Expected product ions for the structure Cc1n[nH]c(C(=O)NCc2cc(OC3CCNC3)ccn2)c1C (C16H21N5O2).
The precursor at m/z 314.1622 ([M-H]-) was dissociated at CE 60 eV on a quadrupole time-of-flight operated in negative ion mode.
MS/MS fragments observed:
[79.0297,8]
[93.0221,19]
[94.0300,100]
[95.0611,14]
[119.0254,24]
[121.0411,37]
[148.0274,7]
[149.0349,15]
